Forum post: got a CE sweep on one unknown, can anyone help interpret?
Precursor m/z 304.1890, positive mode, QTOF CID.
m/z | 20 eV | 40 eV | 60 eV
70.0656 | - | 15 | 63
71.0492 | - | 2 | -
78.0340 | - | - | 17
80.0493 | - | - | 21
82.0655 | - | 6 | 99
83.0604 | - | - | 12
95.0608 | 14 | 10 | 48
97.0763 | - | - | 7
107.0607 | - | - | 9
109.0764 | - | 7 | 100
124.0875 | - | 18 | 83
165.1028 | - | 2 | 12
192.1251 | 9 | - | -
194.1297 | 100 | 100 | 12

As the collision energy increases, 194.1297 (C10H16N3O+) gives way to 109.0764 (C6H9N2+) as the dominant ion.
Q: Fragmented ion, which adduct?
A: [M+H]+
Q: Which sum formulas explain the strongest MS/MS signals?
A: 194.1297 C10H16N3O+, 165.1028 C9H13N2O+, 124.0875 C6H10N3+, 109.0764 C6H9N2+, 95.0608 C5H7N2+, 83.0604 C4H7N2+, 82.0655 C5H8N+, 80.0493 C5H6N+
Q: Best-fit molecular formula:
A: C14H21N7O
Q: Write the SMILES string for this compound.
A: CC(C)c1nc(C2CCCN2Cc2nnnn2C2CC2)no1
